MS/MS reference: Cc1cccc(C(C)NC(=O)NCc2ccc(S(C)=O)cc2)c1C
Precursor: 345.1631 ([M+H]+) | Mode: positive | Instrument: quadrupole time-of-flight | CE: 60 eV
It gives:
m/z 77.039 intensidad 0.19, m/z 79.054 intensidad 0.15, m/z 90.047 intensidad 0.04, m/z 91.055 intensidad 0.53, m/z 93.070 intensidad 0.07, m/z 103.054 intensidad 0.10, m/z 105.070 intensidad 1.00, m/z 107.049 intensidad 0.55, m/z 107.086 intensidad 0.05, m/z 115.055 intensidad 0.35, m/z 117.070 intensidad 0.37, m/z 118.078 intensidad 0.34, m/z 129.069 intensidad 0.03, m/z 131.086 intensidad 0.48, m/z 132.045 intensidad 0.13, m/z 133.102 intensidad 0.87, m/z 137.042 intensidad 0.07, m/z 138.014 intensidad 0.20, m/z 181.019 intensidad 0.05, m/z 196.043 intensidad 0.04
Collision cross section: 185.6
